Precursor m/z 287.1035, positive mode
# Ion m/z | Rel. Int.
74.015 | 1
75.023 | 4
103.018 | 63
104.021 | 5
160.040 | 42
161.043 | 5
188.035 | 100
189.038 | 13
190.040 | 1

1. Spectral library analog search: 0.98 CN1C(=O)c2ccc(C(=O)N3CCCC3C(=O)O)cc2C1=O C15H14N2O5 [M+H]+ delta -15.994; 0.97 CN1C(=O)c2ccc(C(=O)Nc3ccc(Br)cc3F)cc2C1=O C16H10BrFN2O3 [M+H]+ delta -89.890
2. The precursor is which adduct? [M+H-H2O]+
3. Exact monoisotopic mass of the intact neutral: 304.1059
4. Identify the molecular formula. C15H16N2O5
5. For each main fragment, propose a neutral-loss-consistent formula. 188.035 C10H6NO3+; 160.040 C9H6NO2+; 103.018 C7H3O+; 75.023 C6H3+
6. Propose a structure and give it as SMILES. CN1C(=O)c2ccc(C(=O)NCC(C)(C)C(=O)O)cc2C1=O
7. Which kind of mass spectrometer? Bruker timsTOF Pro 2
8. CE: 40 eV
9. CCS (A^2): 169.3
